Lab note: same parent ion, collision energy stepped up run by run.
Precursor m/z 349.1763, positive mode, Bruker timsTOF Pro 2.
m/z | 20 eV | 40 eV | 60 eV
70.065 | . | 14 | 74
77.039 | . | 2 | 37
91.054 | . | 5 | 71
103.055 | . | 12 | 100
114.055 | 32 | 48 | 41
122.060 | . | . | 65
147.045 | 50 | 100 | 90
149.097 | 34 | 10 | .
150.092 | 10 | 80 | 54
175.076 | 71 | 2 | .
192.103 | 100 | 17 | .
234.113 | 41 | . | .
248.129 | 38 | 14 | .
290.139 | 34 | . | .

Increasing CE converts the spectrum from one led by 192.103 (C11H14NO2+) to one led by 103.055 (C8H7+).
1. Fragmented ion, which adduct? [M+H]+
2. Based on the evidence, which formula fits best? C18H24N2O5
3. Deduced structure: CCOc1ccccc1C(CC(=O)N1CCCC1C(=O)O)NC(C)=O
